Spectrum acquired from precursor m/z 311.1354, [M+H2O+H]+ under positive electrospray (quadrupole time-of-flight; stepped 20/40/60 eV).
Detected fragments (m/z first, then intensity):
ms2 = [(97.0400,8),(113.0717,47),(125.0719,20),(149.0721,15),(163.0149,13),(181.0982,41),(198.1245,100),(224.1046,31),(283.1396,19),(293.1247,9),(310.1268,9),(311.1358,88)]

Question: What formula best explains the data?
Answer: C13H16N4O4
Question: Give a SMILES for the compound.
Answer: CCn1cc(OC2COCC2NC(=O)c2cnco2)cn1
